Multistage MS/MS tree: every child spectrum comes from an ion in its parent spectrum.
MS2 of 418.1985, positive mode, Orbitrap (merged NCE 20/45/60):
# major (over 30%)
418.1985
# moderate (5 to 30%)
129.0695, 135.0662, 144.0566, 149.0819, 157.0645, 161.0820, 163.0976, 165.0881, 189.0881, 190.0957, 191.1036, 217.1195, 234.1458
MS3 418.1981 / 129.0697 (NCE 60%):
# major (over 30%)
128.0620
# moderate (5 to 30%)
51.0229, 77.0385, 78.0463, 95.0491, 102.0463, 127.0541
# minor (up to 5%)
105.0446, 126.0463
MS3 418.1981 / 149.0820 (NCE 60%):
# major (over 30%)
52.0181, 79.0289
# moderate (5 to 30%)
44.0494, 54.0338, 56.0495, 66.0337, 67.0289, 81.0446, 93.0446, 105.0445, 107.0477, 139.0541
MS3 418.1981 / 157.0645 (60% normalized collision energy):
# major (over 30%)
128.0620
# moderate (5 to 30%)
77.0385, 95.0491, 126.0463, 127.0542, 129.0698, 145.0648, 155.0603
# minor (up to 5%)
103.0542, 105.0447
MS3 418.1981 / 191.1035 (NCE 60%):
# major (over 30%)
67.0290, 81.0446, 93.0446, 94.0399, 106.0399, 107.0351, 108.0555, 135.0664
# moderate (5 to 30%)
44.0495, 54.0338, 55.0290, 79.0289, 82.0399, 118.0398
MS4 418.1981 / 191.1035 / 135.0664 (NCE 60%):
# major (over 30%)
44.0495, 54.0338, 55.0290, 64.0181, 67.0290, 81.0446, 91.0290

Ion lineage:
C22H24N7O2+, minus C12H15N7O2 gives C10H9+
C22H24N7O2+, minus C11H15N7O gives C11H9O+
C22H24N7O2+, minus C14H13NO2 gives C8H11N6+, minus C2H4N2 gives C6H7N4+
Adduct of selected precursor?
[M+H]+
State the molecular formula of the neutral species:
C22H23N7O2
What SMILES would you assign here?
c1(OCC(=O)N2CCN(c3ncnc4c3nnn4CC)CC2)ccc2ccccc2c1
